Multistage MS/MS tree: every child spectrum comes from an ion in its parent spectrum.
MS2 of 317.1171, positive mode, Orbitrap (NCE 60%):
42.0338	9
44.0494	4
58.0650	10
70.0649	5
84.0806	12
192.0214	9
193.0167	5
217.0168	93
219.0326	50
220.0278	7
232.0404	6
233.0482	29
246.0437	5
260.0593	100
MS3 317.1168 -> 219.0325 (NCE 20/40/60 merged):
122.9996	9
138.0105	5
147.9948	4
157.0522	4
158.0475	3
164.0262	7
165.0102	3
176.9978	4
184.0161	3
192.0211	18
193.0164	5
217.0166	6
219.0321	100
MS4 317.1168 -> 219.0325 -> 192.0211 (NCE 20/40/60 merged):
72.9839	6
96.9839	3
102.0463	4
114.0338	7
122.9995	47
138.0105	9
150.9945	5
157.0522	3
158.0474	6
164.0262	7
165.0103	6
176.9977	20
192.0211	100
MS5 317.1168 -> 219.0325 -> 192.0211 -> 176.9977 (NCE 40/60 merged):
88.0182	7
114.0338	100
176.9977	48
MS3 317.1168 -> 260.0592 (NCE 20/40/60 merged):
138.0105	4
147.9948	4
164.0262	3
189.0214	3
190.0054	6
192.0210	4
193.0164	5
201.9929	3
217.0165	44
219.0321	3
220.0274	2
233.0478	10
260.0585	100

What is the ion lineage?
C16H18ClN4O+ -(C5H10N2)-> C11H8ClN2O+ -(CHN)-> C10H7ClNO+ -(CH3)-> C9H4ClNO+
C16H18ClN4O+ -(C3H7N)-> C13H11ClN3O+
1. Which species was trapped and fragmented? [M+H]+
2. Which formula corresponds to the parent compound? C16H17ClN4O
3. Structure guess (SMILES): o1c2ccc(Cl)cc2c2nc(C)nc(N3CCN(C)CC3)c12
4. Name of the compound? H4 Receptor antagonist 1
